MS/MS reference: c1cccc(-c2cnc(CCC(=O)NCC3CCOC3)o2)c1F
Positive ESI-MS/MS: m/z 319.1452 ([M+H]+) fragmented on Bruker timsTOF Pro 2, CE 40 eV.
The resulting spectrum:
121.0451 -> I=61; 135.0609 -> I=8; 176.0512 -> I=100; 190.0667 -> I=10; 217.0780 -> I=4; 218.0617 -> I=29
